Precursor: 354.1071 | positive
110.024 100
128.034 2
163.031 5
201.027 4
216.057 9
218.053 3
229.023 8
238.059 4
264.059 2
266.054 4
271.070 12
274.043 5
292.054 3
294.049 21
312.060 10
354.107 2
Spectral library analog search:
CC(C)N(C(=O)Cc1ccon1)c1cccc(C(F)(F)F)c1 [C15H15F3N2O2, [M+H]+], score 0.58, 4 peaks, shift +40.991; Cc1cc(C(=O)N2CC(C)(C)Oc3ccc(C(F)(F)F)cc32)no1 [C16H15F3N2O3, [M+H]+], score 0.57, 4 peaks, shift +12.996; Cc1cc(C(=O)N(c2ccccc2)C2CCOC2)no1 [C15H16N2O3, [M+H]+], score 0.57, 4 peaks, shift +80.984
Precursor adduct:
[M+H]+
Molecule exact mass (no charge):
353.0987
Elemental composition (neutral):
C16H14F3N3O3
Observed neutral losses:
C3H6 (propene) to 312.060
Chemical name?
5-(5-methyl-1,2-oxazol-3-yl)-3-[4-(propan-2-yloxy)-2-(trifluoromethyl)phenyl]-1,2,4-oxadiazole
Molecular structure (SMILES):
Cc1cc(-c2nc(-c3ccc(OC(C)C)cc3C(F)(F)F)no2)no1
Instrument:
Bruker timsTOF Pro 2
CE:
stepped 20/40/60 eV
Collision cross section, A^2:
178.2
